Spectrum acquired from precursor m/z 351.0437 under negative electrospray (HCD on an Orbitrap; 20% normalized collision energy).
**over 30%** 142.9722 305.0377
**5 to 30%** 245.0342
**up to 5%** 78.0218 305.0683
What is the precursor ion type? [M+HCOO]-. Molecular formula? C12H11ClN6S. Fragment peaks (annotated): 305.0377 C12H10ClN6S-; 142.9722 C6H4ClS-. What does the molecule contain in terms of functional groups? thioether; benzene ring; aryl chloride. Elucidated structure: Clc1ccc(SCCNc2ccc3nnnn3n2)cc1.
